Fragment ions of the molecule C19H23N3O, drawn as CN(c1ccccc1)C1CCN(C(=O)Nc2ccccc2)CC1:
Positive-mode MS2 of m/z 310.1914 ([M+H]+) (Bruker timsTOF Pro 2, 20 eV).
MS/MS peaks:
Dominant, > 30 % | 84.081 [C5H10N+],146.097 [C10H12N+],161.072 [C9H9N2O+],189.102 [C11H13N2O+],203.119 [C12H15N2O+],217.134 [C13H17N2O+],310.192 [C19H24N3O+]
Intermediate, 5–30 % | 108.081 [C7H10N+],110.061 [C6H8NO+],175.087 [C10H11N2O+]
Minor, ≤ 5 % | 120.081 [C8H10N+],132.045 [C8H6NO+],172.112 [C12H14N+]
CCS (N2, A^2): 170.7
